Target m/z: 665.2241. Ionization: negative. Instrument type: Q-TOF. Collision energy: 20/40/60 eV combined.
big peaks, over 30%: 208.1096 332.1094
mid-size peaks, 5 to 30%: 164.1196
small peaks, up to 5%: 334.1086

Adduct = [2M-H]-
Neutral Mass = 333.1159
Formula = C13H20FN3O4S
Smiles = Cc1nc(C2CCCN(S(=O)(=O)CCCF)C2)[nH]c1C(=O)O
